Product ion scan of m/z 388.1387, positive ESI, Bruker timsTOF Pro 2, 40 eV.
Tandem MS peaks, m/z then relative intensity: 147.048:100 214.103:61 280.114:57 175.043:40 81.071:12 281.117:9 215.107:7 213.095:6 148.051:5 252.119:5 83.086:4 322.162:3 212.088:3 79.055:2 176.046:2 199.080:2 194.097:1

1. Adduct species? [M+H]+
2. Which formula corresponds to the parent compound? C21H22FNO3S
3. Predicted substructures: amide; benzene ring; aryl fluoride
4. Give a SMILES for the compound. O=C(CC1CCCS(=O)(=O)C1)N1CCc2cc(-c3cccc(F)c3)ccc21
5. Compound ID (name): 3-{2-[5-(3-fluorophenyl)-2,3-dihydro-1H-indol-1-yl]-2-oxoethyl}-1lambda6-thiane-1,1-dione
